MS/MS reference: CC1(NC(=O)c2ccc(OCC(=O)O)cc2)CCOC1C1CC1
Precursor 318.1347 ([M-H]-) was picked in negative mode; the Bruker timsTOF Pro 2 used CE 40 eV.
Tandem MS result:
high: m/z 93.034 [C6H5O-] 260.129 [C15H18NO3-]
mid: m/z 160.077 [C10H10NO-]
low: m/z 118.029 [C7H4NO-] 119.050 [C8H7O-] 136.039 [C7H6NO2-]
CCS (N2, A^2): 201.0
